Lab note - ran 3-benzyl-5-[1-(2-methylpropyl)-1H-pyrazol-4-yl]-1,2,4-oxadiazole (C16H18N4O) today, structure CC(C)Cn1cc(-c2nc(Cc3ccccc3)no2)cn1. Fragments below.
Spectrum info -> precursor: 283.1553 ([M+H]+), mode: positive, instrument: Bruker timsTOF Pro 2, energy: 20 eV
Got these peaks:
1) {91.0544, 283} C7H7+
2) {95.0241, 207}
3) {151.0870, 999}
4) {227.0929, 55} C12H11N4O+
5) {283.1558, 379} C16H19N4O+
CCS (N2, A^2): 171.2
